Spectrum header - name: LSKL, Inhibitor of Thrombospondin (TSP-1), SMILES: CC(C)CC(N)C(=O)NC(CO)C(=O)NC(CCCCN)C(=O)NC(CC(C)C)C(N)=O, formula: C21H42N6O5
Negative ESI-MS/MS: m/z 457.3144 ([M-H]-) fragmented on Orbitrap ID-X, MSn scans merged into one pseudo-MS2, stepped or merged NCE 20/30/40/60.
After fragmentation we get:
<pre>
121.0406: I = 19 C6H5N2O-
129.1029: I = 9 C6H13N2O-
222.1605: I = 28 C12H20N3O-
239.1869: I = 21 C12H23N4O-
257.1974: I = 12 C12H25N4O2-
409.2915: I = 30 C20H37N6O3-
427.3022: I = 100 C20H39N6O4-
</pre>
